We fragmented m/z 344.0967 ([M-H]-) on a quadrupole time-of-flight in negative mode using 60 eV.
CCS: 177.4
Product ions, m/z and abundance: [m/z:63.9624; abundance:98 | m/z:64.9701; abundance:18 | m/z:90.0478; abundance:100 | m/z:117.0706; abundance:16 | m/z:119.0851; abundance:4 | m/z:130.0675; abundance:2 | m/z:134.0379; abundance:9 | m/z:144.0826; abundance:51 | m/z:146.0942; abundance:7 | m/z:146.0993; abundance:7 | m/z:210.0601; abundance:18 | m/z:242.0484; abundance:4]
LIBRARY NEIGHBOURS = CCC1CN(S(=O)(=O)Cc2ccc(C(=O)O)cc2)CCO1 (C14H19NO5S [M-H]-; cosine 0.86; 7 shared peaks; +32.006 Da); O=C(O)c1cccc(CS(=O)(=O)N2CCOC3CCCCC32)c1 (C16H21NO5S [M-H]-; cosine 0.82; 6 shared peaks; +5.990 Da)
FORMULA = C18H19NO4S
SMILES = Cc1ccc2c(c1)CN(S(=O)(=O)Cc1ccc(C(=O)O)cc1)CC2
